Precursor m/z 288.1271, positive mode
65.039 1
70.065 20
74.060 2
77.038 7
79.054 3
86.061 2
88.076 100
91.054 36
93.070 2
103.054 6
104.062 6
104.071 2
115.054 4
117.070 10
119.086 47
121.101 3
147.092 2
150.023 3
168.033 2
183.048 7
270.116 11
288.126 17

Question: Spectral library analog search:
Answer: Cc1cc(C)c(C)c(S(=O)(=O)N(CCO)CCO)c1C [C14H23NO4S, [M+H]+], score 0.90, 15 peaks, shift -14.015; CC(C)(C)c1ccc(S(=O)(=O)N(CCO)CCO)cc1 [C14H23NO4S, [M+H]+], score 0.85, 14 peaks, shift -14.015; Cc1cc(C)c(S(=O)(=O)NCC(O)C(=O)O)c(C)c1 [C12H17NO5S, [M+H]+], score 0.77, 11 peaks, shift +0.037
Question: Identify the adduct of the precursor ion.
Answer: [M+H]+
Question: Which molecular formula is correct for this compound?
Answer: C13H21NO4S
Question: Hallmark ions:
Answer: 77.038 = phenyl
Question: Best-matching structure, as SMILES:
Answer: Cc1cc(C)c(S(=O)(=O)N(CCO)CCO)cc1C
Question: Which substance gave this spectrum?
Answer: N,N-bis(2-hydroxyethyl)-2,4,5-trimethylbenzene-1-sulfonamide
Question: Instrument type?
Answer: Bruker timsTOF Pro 2
Question: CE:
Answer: stepped 20/40/60 eV
Question: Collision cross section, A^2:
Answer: 160.0
